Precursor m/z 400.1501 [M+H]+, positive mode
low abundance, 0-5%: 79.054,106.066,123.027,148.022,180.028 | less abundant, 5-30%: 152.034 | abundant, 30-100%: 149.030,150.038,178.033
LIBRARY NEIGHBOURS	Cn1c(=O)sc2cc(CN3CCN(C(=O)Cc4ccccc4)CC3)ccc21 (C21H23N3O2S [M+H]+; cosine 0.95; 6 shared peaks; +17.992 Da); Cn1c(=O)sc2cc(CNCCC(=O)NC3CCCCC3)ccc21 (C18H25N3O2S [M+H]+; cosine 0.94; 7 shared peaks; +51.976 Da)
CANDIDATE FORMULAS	C9H25F3N7O3PS (-0.3 ppm), C21H22FN3O2S (+2.9 ppm), C14H22F4N5O2P (-4.8 ppm), C20H21F4NO3 (-7.3 ppm), C16H27ClFNO7 (-8.0 ppm); 128 CHNOPSFCl formulas within 10 ppm
FORMULA	C21H22FN3O2S
SMILES	C(=O)(c1ccccc1F)N1CCC(NCc2ccc3c(c2)sc(=O)n3C)CC1
INSTRUMENT	Bruker timsTOF Pro 2
COLLISION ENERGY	60 eV
CCS	196.4
